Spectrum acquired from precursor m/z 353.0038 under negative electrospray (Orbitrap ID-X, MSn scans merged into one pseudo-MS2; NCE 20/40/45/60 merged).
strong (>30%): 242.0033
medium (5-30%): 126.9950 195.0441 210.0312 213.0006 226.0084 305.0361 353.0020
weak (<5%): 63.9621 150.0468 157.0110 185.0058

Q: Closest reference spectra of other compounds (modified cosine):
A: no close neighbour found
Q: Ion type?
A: [M-H]-
Q: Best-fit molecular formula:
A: C19H11ClO3S
Q: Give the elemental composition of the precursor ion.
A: C19H10ClO3S-
Q: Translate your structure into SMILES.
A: [O-][S+](C1=C(O)c2cccc3cccc(c23)C1=O)c1ccc(Cl)cc1
Q: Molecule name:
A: 2-[(4-chlorophenyl)sulfinyl]-3-hydroxy-1H-phenalen-1-one
